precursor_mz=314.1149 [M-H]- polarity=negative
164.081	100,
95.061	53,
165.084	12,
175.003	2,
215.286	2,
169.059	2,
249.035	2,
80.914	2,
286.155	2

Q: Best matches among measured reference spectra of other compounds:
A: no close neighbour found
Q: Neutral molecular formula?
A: C16H17N3O4
Q: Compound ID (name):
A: 4-(1-ethyl-1H-pyrazole-4-carbonyl)-2,3,4,5-tetrahydro-1,4-benzoxazepine-5-carboxylic acid
Q: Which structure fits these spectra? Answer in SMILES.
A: CCn1cc(C(=O)N2CCOc3ccccc3C2C(=O)O)cn1
Q: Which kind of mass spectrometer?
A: Bruker timsTOF Pro 2
Q: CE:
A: stepped 20/40/60 eV
Q: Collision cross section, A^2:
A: 249.1
